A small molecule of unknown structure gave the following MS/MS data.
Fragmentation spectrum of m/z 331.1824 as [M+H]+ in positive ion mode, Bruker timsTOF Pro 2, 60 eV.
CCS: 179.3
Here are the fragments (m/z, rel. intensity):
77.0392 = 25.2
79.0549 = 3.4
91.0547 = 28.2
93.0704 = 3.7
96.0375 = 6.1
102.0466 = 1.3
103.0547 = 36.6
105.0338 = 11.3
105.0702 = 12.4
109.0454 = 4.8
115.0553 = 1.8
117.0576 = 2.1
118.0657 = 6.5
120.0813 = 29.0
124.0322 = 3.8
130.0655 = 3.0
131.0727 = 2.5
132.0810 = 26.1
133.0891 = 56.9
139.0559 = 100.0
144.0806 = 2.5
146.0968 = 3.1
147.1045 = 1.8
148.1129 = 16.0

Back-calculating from [M+H]+, 331.1824 - 1.0073 yields a neutral mass of 330.1751 Da.
Formula: C19H23FN2O2, +2.3 ppm, RDBE 9 (one of 40 candidates at 10 ppm).
With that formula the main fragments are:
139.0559 C8H8FO+, loss of C11H16N2O
133.0891 C9H11N+, loss of C10H13FNO2
132.0810 C9H10N+, loss of C10H14FNO2
120.0813 C8H10N+, loss of C11H14FNO2
105.0702 C8H9+, loss of C11H15FN2O2
103.0547 C8H7+, loss of C11H17FN2O2
91.0547 C7H7+, loss of C12H17FN2O2; benzyl/tropylium
Formula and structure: C19H23FN2O2; O(C)c1ccc(CC(=O)NC(CN(C)C)c2ccccc2)cc1F
